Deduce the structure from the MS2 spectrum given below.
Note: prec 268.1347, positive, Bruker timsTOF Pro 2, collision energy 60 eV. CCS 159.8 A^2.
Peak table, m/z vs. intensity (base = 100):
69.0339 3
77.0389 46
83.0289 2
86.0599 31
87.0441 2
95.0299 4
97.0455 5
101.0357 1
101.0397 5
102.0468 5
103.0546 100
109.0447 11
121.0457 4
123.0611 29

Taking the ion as [M+H]+, the neutral mass is 268.1347 - 1.0073 = 267.1274 Da.
Mass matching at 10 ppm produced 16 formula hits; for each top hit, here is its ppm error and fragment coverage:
C14H18FNO3 +1.3 ppm, 100%
C17H17NO2 +5.6 ppm, 78%
C12H15F2N5 -8.0 ppm, 99%
Unlike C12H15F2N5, C14H18FNO3 can explain m/z 87.0441, namely as C4H7O2+.
Fragments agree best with C14H18FNO3, which has 6 rings plus double bonds and a +1.3 ppm error.
Peak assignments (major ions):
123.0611 C8H8F+, loss of C6H11NO3
121.0457 C8H6F+, loss of C6H13NO3
109.0447 C7H6F+, loss of C7H13NO3; fluorobenzyl
103.0546 C8H7+, loss of C6H12FNO3
102.0468 C8H6+, loss of C6H13FNO3
97.0455 C6H6F+, loss of C8H13NO3
95.0299 C6H4F+, loss of C8H15NO3
86.0599 C4H8NO+, loss of C10H11FO2
77.0389 C6H5+, loss of C8H14FNO3; phenyl
Assign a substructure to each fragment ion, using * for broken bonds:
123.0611 *C(C)c1ccc(F)cc1
121.0457 *C(C)c1ccc(F)cc1
109.0447 *C(*)c1ccc(F)cc1
103.0546 *c1ccc(C(*)C)cc1
So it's CC(CC(=O)NCCCC(=O)O)c1ccc(F)cc1, which fits C14H18FNO3.
